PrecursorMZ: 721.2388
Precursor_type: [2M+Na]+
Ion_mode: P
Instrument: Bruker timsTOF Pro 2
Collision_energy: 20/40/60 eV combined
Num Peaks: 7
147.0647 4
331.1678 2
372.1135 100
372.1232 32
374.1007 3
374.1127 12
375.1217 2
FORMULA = C17H20FN3O2S
PRECURSOR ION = C34H40F2N6NaO4S2+
